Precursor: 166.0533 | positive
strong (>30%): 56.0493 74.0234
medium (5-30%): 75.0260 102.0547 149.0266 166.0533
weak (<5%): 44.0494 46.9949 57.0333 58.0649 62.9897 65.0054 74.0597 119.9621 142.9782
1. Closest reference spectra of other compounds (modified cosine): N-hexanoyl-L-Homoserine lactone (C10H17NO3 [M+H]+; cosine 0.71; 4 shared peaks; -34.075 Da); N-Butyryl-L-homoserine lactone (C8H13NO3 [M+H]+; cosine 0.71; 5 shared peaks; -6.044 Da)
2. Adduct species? [M+H]+
3. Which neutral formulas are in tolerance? C5H11NO3S (+0.4 ppm)
4. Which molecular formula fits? C5H11NO3S
5. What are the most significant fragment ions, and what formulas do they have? 149.0266 C5H9O3S+, 102.0547 C4H8NO2+, 75.0260 C3H7S+, 74.0234 C2H4NO2+, 56.0493 C3H6N+
6. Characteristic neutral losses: H3N (ammonia) to 149.0266
7. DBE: 1
8. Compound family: Amino acids, peptides, and analogues
9. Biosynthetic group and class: Amino acids and Peptides; Small peptides
10. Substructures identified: carboxylic acid, primary amine
11. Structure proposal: C[S+]([O-])CCC(N)C(=O)O
12. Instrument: Orbitrap ID-X
13. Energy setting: stepped or merged NCE 15/20/60
